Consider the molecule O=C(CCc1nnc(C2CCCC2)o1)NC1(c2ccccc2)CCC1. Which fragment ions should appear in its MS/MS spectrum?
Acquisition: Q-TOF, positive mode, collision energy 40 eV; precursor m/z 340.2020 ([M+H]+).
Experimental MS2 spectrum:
77.0385 0.03 / 91.0544 0.40 / 94.0652 0.04 / 100.0395 0.11 / 103.0546 0.45 / 114.0663 0.07 / 115.0543 0.03 / 116.0624 0.08 / 125.0348 0.03 / 129.0702 0.11 / 131.0858 1.00 / 193.0979 0.87 / 210.1244 0.21
Collision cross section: 190.8
